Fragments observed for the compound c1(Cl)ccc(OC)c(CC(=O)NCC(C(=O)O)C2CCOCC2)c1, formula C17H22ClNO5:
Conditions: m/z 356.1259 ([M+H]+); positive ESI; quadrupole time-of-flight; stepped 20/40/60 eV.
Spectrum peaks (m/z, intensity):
**s, >30%** 338.1159 156.1026 155.0264 139.0758 125.0157 95.0493
**m, 5-30%** 356.1265 174.1130 127.0759
